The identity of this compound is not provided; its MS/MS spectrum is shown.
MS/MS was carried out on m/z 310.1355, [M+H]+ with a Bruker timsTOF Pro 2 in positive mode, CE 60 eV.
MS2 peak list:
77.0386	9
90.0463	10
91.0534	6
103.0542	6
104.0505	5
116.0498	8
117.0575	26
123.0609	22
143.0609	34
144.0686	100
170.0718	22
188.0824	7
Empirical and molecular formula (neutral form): C18H16FN3O
2D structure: c1(F)ccc(CNC(=O)c2ccc(-n3ccnc3)cc2)cc1C
